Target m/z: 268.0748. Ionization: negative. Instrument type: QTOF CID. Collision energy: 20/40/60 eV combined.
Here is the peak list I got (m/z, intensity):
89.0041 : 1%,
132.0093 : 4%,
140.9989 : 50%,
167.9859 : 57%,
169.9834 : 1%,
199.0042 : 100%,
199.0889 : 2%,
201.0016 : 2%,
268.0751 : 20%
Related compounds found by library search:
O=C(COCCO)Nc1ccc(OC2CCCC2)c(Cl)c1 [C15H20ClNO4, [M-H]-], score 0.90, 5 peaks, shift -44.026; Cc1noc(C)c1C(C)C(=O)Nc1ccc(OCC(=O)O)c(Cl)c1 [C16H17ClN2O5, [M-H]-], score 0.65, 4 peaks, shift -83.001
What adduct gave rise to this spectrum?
[M-H]-
Neutral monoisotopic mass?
269.0819
What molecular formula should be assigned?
C13H16ClNO3
What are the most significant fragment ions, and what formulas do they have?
199.0042 C8H6ClNO3-, 167.9859 C7H3ClNO2-, 132.0093 C7H2NO2-
RDBE:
6
Give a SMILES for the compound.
O=C(CO)Nc1ccc(OC2CCCC2)c(Cl)c1
